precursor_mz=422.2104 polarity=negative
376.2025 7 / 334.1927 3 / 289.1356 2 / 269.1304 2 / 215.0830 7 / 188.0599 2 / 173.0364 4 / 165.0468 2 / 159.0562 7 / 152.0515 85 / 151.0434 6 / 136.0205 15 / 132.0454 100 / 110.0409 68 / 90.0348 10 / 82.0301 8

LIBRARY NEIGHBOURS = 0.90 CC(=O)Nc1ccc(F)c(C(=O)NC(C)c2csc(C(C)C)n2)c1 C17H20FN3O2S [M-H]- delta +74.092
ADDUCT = [M+HCOO]-
CANDIDATE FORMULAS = C15H32ClN7S (-1.7 ppm), C20H28FN3O3 (+1.9 ppm), C14H30F3N3O5 (-4.1 ppm), C15H28F5N3O2 (+5.4 ppm); 43 CHNOPSFCl formulas within 10 ppm
FORMULA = C20H28FN3O3
SMILES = CC(=O)Nc1ccc(F)c(C(=O)NCC2(N3CCOCC3)CCCCC2)c1
NAME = 5-acetamido-2-fluoro-N-{[1-(morpholin-4-yl)cyclohexyl]methyl}benzamide
INSTRUMENT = Bruker timsTOF Pro 2
COLLISION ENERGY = 60 eV
CCS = 202.8
